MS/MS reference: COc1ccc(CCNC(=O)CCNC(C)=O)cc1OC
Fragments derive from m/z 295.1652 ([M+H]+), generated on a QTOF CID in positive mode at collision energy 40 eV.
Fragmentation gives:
[72.045]=17 = C3H6NO+
[103.055]=2 = C8H7+
[105.071]=9 = C8H9+
[114.056]=11 = C5H8NO2+
[133.066]=6 = C9H9O+
[134.074]=7 = C9H10O+
[135.045]=3 = C8H7O2+
[135.081]=4 = C9H11O+
[150.068]=34 = C9H10O2+
[165.092]=100 = C10H13O2+
CCS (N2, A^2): 162.9
